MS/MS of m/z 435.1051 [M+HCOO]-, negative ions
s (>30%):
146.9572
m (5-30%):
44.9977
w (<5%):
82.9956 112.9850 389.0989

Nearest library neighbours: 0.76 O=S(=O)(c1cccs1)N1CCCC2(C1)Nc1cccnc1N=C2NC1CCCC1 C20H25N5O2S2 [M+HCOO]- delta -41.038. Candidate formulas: C19H22N2O3S2 (-0.7 ppm), C15H26F3O2PS2 (+1.3 ppm), C16H15FN6O5 (-4.9 ppm); 84 CHNOPSFCl formulas within 5 ppm. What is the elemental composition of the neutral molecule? C19H22N2O3S2. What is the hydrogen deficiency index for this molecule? 10. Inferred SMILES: O=C(Nc1ccc2c(c1)CCCN2S(=O)(=O)c1cccs1)C1CCCC1. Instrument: Orbitrap ID-X. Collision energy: 20% (normalized).
